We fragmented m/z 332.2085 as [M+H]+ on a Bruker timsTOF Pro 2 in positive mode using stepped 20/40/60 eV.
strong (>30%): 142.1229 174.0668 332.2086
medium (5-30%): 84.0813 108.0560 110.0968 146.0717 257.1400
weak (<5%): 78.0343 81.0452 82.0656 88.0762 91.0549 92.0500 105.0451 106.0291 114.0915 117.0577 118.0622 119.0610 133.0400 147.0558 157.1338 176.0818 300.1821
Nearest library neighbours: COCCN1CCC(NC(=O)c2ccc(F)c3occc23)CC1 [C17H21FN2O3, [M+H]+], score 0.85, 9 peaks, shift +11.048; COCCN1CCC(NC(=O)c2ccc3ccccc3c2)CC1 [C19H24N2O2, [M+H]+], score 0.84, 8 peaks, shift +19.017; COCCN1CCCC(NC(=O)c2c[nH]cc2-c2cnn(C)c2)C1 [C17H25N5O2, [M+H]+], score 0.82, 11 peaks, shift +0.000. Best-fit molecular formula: C17H25N5O2. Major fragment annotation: 257.1400 C14H17N4O+; 174.0668 C9H8N3O+; 146.0717 C8H8N3+; 142.1229 C8H16NO+; 110.0968 C7H12N+. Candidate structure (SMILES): N(C(=O)c1cnc2cc(C)nn2c1C)C1CCCN(CCOC)C1.
